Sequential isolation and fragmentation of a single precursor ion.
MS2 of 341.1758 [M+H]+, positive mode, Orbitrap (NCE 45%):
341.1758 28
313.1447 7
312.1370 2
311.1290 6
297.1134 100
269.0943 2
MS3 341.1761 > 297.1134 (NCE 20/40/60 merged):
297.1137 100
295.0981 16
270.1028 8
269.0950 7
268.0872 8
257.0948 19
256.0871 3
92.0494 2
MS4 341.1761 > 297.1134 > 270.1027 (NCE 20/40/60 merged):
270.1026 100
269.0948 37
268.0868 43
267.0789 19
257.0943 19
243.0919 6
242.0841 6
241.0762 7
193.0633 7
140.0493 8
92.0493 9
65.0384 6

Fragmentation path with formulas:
C22H21N4+ -(C3H8)-> C19H13N4+ -(CHN)-> C18H12N3+
formula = C22H20N4
smiles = CCN(CC)c1cc(-c2ccccc2)c(C#N)c2nc3ccccc3n12
